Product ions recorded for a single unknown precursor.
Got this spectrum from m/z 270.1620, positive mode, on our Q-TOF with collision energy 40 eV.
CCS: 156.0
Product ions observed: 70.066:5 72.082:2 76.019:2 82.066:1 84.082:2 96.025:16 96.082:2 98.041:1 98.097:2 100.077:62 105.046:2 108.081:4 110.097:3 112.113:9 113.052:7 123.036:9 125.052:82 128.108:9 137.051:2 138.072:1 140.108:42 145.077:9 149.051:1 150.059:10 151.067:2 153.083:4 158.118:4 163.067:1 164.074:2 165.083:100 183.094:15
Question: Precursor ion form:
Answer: [M+H]+
Question: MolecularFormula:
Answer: C13H20FN3O2
Question: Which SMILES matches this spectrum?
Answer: CC(O)(CNc1ncccc1F)CN1CCOCC1
